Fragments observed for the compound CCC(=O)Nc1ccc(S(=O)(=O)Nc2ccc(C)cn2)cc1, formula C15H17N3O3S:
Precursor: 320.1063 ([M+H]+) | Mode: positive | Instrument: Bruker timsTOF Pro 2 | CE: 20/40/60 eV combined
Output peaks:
MINOR [<5%]:
197.095; 171.023; 94.066; 65.039
MODERATE [5-30%]:
254.129; 212.038; 198.103; 156.012; 148.077; 108.045; 107.061; 92.050; 81.057; 80.050
MAJOR [>30%]:
320.107; 108.069
CCS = 179.9
